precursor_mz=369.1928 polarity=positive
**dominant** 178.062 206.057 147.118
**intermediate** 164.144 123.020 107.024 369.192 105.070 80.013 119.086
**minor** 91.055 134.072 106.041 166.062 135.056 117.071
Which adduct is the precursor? [M+H]+
Neutral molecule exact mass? 368.1848
Predicted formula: C20H24N4O3
Main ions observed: 206.057 C9H8N3O3+, 178.062 C8H8N3O2+, 164.144 C11H18N+, 147.118 C11H15+, 119.086 C9H11+, 107.024 C5H3N2O+, 105.070 C8H9+, 91.055 C7H7+
Molecular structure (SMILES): CCn1cc(C#N)c(=O)n(CC(=O)NCCc2ccc(C(C)C)cc2)c1=O
Instrument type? Bruker timsTOF Pro 2
CE: 20/40/60 eV combined
Collision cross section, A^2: 188.0
